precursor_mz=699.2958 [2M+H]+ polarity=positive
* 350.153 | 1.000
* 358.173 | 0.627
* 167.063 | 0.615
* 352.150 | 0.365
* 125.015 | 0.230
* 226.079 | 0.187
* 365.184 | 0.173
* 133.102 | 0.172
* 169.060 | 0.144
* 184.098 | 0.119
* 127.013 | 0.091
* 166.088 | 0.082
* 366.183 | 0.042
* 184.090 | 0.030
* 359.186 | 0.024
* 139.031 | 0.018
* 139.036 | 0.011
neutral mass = 349.1445
formula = C19H24ClNO3
smiles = CC(C)C(NC(=O)C1CC2(CC(C(=O)O)C2)C1)c1ccc(Cl)cc1
instrument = Bruker timsTOF Pro 2
collision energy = stepped 20/40/60 eV
ccs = 251.3
